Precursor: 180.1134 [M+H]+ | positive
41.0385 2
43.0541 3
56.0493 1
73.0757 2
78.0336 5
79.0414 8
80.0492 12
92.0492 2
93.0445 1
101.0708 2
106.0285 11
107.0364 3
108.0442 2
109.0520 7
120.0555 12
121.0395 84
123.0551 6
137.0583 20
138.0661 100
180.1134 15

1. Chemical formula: C9H13N3O
2. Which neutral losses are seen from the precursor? C3H6 (propene) to 138.0661
3. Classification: Pyridinecarboxylic acids and derivatives
4. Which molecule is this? iproniazid
5. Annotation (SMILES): CC(C)NNC(=O)c1ccncc1
6. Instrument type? Orbitrap ID-X
7. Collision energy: NCE 30%
